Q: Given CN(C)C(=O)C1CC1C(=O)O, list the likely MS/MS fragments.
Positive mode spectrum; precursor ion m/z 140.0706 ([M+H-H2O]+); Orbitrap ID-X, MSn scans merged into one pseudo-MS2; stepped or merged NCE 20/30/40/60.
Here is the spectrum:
mz <- c(72.0440, 140.0702, 112.0755, 84.0805, 95.0125, 42.0337, 56.0128, 44.0493)
intensity <- c(999, 918, 140, 97, 46, 42, 40, 37)
